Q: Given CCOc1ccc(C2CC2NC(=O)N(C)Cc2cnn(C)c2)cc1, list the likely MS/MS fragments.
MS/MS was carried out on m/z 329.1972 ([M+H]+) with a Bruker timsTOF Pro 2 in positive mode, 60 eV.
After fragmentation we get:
strong (>30%): 95.0604 [C5H7N2+] 107.0500 [C7H7O+] 121.0653 [C8H9O+]
medium (5-30%): 77.0385 [C6H5+] 67.0427 [C4H5N+] 131.0512 [C9H7O+] 103.0542 [C8H7+]
Collision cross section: 262.2
